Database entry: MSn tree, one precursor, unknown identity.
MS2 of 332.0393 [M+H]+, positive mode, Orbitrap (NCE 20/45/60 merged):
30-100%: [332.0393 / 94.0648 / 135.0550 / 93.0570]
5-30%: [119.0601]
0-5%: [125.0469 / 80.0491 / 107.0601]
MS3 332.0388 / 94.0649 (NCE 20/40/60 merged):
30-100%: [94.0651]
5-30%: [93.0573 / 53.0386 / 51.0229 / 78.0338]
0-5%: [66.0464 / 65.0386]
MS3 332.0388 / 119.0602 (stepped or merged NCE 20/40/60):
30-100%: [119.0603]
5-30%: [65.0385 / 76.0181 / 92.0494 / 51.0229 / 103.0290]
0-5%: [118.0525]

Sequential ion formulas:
C15H15BrN3O+, minus C9H7BrN2O gives C6H8N+
C15H15BrN3O+, minus C8H8BrNO gives C7H7N2+
{"formula": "C15H14BrN3O", "name": "p-Bromoacetophenone 6-methyl-3-pyridinecarbonylhydrazone", "smiles": "CC(=NNC(=O)c1ccc(C)nc1)c1ccc(Br)cc1"}
